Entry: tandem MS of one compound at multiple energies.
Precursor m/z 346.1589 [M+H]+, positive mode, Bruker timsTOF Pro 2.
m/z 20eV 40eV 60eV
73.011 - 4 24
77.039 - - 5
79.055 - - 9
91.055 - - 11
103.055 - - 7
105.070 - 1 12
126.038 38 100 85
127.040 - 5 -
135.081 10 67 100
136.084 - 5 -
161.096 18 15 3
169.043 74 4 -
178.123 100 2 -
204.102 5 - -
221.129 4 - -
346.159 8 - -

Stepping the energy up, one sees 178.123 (C11H16NO+) lose its lead to 135.081 (C9H11O+).
Q: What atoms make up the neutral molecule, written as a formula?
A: C18H23N3O2S
Q: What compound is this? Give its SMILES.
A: COc1ccc2c(c1)CCCN(C(=O)NC(C)c1ncc(C)s1)C2
